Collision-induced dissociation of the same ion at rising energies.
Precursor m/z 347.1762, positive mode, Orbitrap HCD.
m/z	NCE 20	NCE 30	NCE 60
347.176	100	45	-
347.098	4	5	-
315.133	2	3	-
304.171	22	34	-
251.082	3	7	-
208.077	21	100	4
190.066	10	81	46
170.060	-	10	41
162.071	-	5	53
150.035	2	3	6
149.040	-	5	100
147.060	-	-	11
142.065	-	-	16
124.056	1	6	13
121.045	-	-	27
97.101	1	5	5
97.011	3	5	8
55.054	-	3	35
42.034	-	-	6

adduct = [M+H]+
fragments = 304.171 C18H23FNO2+; 208.077 C11H11FNO2+; 190.066 C11H9FNO+; 170.060 C11H8NO+; 162.071 C10H9FN+; 147.060 C10H8F+; 142.065 C10H8N+; 124.056 C7H7FN+
formula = C19H23FN2O3
smiles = CC1=C(C(=O)OCC2CCCCC2)C(c2ccccc2F)NC(=O)N1
name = cyclohexylmethyl 4-(2-fluorophenyl)-6-methyl-2-oxo-1,2,3,4-tetrahydro-5-pyrimidinecarboxylate
